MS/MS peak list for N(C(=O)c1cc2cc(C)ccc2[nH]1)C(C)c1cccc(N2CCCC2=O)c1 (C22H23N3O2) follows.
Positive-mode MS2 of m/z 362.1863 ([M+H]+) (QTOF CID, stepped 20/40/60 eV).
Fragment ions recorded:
117.0577 / 0.027 "C8H7N+"
118.0653 / 0.028 "C8H8N+"
120.0810 / 0.034 "C8H10N+"
130.0656 / 0.032 "C9H8N+"
132.0812 / 0.129 "C9H10N+"
144.0815 / 0.038 "C10H10N+"
158.0606 / 0.028 "C10H8NO+"
170.0969 / 0.137 "C12H12N+"
188.1076 / 1.000 "C12H14NO+"
